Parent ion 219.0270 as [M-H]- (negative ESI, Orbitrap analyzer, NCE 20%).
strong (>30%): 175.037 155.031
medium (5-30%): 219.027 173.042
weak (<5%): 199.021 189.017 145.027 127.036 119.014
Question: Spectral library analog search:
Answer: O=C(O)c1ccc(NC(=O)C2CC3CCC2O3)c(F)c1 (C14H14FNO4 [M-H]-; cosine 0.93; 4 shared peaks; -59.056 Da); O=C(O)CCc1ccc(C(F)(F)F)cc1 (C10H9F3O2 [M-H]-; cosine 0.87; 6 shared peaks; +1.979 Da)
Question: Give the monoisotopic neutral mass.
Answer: 220.0347
Question: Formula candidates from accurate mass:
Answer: C5H6F2N6S (0.0 ppm), C7H12N2O2S2 (+1.2 ppm), C15H8S (-1.8 ppm), C9H7F3O3 (-2.1 ppm), C12H6F2O2 (+3.1 ppm); 8 CHNOPSFCl formulas within 5 ppm
Question: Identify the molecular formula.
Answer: C9H7F3O3
Question: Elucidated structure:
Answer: FC(F)(F)c1cccc(C(O)C(=O)O)c1
Question: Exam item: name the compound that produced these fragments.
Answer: 3-(Trifluoromethyl)mandelic acid
